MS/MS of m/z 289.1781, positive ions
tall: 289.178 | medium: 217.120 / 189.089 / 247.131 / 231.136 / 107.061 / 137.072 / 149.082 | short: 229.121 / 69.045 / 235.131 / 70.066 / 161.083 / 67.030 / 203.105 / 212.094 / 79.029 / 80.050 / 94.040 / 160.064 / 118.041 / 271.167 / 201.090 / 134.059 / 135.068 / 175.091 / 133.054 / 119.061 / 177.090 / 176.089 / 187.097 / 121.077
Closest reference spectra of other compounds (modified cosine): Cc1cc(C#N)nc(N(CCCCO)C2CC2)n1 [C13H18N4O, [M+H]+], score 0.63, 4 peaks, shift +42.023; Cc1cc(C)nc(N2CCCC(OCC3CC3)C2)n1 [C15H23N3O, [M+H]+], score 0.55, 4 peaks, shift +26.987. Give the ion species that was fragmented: [M+H]+. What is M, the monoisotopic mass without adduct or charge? 288.1699. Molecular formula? C14H20N6O. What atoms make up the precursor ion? C14H21N6O+. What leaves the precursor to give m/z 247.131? C3H6. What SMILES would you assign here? CC1CCN(c2cc(-n3cccn3)nc(N)n2)CC(C)O1. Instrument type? Bruker timsTOF Pro 2. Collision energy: 20/40/60 eV combined. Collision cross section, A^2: 169.9.
